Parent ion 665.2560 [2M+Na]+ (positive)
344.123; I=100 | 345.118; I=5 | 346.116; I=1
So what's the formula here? C16H15N7O
Top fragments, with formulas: 344.123 C16H15N7NaO+
Instrument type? Bruker timsTOF Pro 2
CE: 40 eV
Collision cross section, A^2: 257.9
